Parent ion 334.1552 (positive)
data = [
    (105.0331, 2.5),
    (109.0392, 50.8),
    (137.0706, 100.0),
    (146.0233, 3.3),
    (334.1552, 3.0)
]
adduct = [M+H]+
candidate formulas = C20H19N3O2 (+0.6 ppm), C9H24FN5O5S (-0.9 ppm), C12H23N5O4S (+2.5 ppm), C18H24NO3P (-4.4 ppm); 24 CHNOPSFCl formulas within 5 ppm
formula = C20H19N3O2
fragments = 146.0233 C8H4NO2+; 137.0706 C7H9N2O+; 109.0392 C5H5N2O+
instrument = Orbitrap ID-X
collision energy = merged NCE 15/20/60
